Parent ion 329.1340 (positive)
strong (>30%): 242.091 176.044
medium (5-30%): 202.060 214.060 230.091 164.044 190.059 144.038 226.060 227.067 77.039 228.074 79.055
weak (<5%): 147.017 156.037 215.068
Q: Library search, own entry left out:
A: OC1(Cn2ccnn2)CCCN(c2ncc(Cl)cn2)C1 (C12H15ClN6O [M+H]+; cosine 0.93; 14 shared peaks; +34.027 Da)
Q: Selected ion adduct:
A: [M+H]+
Q: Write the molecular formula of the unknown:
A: C13H15F3N6O
Q: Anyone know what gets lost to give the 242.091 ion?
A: C2H5N3O
Q: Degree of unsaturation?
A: 8
Q: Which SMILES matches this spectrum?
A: OC1(Cn2ccnn2)CCCN(c2nccc(C(F)(F)F)n2)C1
Q: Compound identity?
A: 3-[(1H-1,2,3-triazol-1-yl)methyl]-1-[4-(trifluoromethyl)pyrimidin-2-yl]piperidin-3-ol
Q: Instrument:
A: Bruker timsTOF Pro 2
Q: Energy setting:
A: 40 eV
Q: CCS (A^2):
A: 165.9
